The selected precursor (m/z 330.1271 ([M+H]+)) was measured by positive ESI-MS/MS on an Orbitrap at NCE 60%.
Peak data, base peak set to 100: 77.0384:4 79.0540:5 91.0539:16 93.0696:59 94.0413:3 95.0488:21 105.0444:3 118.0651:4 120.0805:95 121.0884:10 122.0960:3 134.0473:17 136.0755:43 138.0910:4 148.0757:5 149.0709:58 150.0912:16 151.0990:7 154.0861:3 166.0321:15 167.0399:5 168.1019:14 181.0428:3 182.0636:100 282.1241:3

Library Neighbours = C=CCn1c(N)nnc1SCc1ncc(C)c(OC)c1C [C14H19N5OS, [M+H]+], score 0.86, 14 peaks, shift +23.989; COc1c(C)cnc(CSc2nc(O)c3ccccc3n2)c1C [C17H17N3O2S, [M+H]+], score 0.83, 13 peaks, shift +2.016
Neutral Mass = 329.1198
Formula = C17H19N3O2S
Class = Benzimidazoles
Name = Ufiprazole
Smiles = COc1ccc2nc(SCc3ncc(C)c(OC)c3C)[nH]c2c1
